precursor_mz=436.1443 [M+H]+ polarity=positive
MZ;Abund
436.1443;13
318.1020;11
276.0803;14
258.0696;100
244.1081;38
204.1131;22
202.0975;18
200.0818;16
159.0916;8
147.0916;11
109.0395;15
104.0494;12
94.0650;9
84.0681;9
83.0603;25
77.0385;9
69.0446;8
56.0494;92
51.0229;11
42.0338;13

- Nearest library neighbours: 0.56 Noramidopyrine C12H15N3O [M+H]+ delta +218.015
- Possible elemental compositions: C22H21N5O3S (+1.2 ppm), C14H31ClN3O6PS (+2.4 ppm), C14H25N7O5S2 (+2.7 ppm), C19H27F2NO4S2 (+4.7 ppm), C14H32Cl2N5O2PS (-4.9 ppm); 104 CHNOPSFCl formulas within 5 ppm
- Deduce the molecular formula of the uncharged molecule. C22H21N5O3S
- Which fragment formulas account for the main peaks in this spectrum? 258.0696 C13H12N3OS+; 244.1081 C13H14N3O2+; 83.0603 C4H7N2+
- What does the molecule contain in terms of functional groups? amide, thioether, benzene ring, pyrazole
- Putative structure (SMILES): Cc1c(NC(=O)CSc2nnc(Cc3ccccc3)o2)c(=O)n(-c2ccccc2)n1C
- Instrument: Orbitrap ID-X, MSn scans merged into one pseudo-MS2
- CE: merged NCE 20/30/40/60
